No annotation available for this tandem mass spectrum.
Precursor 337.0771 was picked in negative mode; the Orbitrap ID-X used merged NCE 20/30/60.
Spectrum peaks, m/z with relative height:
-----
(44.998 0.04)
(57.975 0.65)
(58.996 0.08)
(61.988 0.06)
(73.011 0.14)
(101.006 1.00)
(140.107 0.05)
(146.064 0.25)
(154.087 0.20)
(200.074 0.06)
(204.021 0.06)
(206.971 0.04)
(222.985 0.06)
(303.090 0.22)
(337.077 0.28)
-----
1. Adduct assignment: [M-H]-
2. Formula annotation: C16H19ClN2O2S
3. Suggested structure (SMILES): c1cc(Cl)ccc1-c1cc(CSCC(=O)NC(C)(C)C)on1
